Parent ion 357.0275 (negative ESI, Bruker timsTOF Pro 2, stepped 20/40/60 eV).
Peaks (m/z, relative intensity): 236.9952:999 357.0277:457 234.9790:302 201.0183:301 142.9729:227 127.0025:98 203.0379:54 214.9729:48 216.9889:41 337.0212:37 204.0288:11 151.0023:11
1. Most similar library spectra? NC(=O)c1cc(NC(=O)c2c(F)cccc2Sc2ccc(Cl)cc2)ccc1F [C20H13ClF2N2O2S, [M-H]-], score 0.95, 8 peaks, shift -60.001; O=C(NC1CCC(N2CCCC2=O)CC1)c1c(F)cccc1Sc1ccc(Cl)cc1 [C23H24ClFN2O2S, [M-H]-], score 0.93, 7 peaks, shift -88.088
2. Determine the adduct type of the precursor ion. [M-H]-
3. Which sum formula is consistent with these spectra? C18H12ClFN2OS
4. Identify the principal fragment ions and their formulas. 236.9952 C12H7ClFS-, 234.9790 C12H5ClFS-, 201.0183 C12H6FS-
5. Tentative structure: O=C(Nc1ccncc1)c1c(F)cccc1Sc1ccc(Cl)cc1
